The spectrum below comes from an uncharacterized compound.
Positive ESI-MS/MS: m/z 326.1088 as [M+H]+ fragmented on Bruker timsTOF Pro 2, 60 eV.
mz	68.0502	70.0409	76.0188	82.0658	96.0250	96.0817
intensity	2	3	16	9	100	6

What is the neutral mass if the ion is [M+H]+? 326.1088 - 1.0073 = 325.1015 Da.
59 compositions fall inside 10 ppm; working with C13H16FN5O2S (+2.0 ppm; RDBE 8).
Taking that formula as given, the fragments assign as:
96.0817 C6H10N+, loss of C7H7FN4O2S
96.0250 C5H3FN+, loss of C8H14N4O2S
82.0658 C5H8N+, loss of C8H9FN4O2S
70.0409 C2H4N3+, loss of C11H13FN2O2S
Putative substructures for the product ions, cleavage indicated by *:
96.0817 *CC1CCCN(*)C1
96.0250 *c1cncc(F)c1
82.0658 *C1CCCN(*)C1
70.0409 *n1cncn1
Assigned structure O=S(=O)(c1cncc(F)c1)N1CCCC(Cn2cncn2)C1; molecular formula C13H16FN5O2S.
